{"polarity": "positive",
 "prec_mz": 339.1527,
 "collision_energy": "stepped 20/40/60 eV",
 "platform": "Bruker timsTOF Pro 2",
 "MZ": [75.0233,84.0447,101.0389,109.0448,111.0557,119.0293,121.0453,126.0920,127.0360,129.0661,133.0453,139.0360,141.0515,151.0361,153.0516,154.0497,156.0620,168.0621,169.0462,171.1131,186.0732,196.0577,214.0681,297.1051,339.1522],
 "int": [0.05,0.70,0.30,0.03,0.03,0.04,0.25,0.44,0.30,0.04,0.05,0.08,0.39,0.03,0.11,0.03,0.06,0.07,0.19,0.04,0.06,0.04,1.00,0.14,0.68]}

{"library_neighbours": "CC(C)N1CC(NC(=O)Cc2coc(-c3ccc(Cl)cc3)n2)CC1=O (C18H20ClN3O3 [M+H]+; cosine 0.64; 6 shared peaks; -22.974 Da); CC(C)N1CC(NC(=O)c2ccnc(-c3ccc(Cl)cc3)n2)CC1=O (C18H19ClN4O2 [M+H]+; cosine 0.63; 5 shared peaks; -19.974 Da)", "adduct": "[M+H]+", "neutral_mass": "338.1442", "formula": "C17H20F2N2O3", "precursor_ion": "C17H21F2N2O3+", "fragments": "214.0681 C10H10F2NO2+; 141.0515 C8H7F2+; 127.0360 C7H5F2+; 126.0920 C7H12NO+; 84.0447 C4H6NO+", "smiles": "CC(C)N1C(=O)CCC1C(=O)NC1(c2c(F)cccc2F)COC1"}
